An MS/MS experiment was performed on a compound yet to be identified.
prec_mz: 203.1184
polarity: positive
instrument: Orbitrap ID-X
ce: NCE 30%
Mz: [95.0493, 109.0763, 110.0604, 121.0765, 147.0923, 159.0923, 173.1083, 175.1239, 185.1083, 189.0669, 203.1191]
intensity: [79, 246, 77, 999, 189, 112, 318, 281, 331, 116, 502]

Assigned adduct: [M+H-H2O]+. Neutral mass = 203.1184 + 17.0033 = 220.1217 Da.
Within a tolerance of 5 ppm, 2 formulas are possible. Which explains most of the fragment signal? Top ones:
C12H16N2O2 +2.3 ppm, 96%
C9H17FN2O3 -2.9 ppm, 15%
The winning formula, C12H16N2O2, shows a +2.3 ppm deviation and RDBE 6.
Product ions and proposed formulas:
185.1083 C12H13N2+, loss of water (H2O)
175.1239 C11H15N2+, loss of carbon monoxide (CO)
173.1083 C11H13N2+, loss of formaldehyde (CH2O)
159.0923 C10H11N2+, loss of C2H4O
147.0923 C9H11N2+, loss of C3H4O
121.0765 C7H9N2+, loss of C5H6O
110.0604 C6H8NO+, loss of C6H7N
109.0763 C6H9N2+, loss of C6H6O
95.0493 C6H7O+, loss of C6H8N2
Possible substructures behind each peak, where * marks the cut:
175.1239 *C1CCN(c2ccc(C)cn2)CC1
173.1083 *C1CCN(c2ccc(C)cn2)CC1
159.0923 *c1ccc(N2CCC(*)CC2)nc1
110.0604 *C(=O)C1CCN(*)CC1
Everything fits OC(=O)C1CCN(c2ccc(C)cn2)CC1, a C12H16N2O2 molecule.
